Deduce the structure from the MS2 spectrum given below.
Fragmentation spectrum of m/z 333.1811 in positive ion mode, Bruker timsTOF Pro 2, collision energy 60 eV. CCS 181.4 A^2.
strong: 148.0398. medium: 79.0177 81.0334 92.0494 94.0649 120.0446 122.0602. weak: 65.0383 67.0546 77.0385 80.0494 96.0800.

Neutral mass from [M+H]+: 333.1811 - 1.0073 = 332.1738 Da.
Mass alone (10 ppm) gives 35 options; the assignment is C18H24N2O4, error +0.7 ppm, RDBE 8.
Identify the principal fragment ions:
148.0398 C8H6NO2+, loss of C10H19NO2
122.0602 C7H8NO+, loss of C11H17NO3
120.0446 C7H6NO+, loss of C11H19NO3
94.0649 C6H8N+, loss of C12H17NO4
92.0494 C6H6N+, loss of C12H19NO4
81.0334 C5H5O+, loss of C13H20N2O3
79.0177 C5H3O+, loss of C13H22N2O3
Q: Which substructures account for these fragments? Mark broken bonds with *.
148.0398 *C(=O)c1[nH]c(C)c(C(*)=O)c1C
94.0649 *c1[nH]c(C)c(*)c1C
92.0494 *c1[nH]c(C)c(*)c1C
81.0334 *Cc1ccco1
Conclusion: ethyl 4-{[4-(furan-2-yl)butan-2-yl]carbamoyl}-3,5-dimethyl-1H-pyrrole-2-carboxylate, C18H24N2O4, CCOC(=O)c1[nH]c(C)c(C(=O)NC(C)CCc2ccco2)c1C.
